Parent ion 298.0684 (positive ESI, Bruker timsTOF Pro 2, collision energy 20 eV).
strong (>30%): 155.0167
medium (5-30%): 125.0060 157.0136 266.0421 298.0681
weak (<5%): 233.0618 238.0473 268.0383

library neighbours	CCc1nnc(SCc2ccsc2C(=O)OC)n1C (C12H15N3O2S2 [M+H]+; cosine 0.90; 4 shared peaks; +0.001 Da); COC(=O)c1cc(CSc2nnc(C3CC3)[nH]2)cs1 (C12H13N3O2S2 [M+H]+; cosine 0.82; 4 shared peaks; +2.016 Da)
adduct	[M+H]+
formula	C12H15N3O2S2
neutral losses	CH4O (methanol) to 266.0421
groups	ester; methoxy; thioether; thiophene
smiles	CCCc1nnc(SCc2ccsc2C(=O)OC)[nH]1
